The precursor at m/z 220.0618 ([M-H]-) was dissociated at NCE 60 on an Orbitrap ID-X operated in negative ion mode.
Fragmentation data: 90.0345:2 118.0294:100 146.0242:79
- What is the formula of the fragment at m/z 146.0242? C8H4NO2-
- Formula: C11H11NO4
- Count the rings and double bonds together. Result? 7
- Please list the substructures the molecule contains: carboxylic acid, methoxy, benzene ring, indole
- Candidate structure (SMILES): COc1cc2cc(C(=O)O)[nH]c2cc1OC
- Compound: 5,6-dimethoxy-1H-indole-2-carboxylic acid
